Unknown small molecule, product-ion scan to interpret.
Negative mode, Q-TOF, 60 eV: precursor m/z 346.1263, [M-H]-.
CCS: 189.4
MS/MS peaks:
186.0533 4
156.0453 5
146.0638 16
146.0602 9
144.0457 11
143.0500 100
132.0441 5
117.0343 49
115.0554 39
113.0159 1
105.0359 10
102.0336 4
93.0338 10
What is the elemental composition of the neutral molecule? C19H19F2NO3
Proposed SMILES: C1c2ccccc2OC(C(F)F)C1C(=O)NCc1cccc(CO)c1
